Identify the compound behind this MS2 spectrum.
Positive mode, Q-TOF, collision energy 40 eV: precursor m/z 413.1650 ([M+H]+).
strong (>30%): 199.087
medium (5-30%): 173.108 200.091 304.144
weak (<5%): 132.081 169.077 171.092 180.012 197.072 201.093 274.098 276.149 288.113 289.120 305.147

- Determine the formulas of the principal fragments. 304.144 C19H18N3O+, 199.087 C12H11N2O+, 173.108 C11H13N2+
- Composition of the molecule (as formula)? C21H24N4O3S
- How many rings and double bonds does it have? 12
- Proposed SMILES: Cc1cccc(-n2ncc(C(=O)Nc3cc(S(=O)(=O)N(C)C)ccc3C)c2C)c1
